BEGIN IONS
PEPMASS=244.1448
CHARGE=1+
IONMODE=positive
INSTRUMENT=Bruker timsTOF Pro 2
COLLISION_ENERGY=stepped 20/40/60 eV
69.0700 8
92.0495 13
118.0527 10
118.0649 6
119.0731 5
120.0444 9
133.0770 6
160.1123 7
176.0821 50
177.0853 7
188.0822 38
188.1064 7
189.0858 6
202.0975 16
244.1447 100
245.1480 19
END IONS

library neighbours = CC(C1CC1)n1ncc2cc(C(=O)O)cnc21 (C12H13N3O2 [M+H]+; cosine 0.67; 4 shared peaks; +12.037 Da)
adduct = [M+H]+
formula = C14H17N3O
smiles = Cc1nnc(-c2cccc(NCC3CC3C)c2)o1
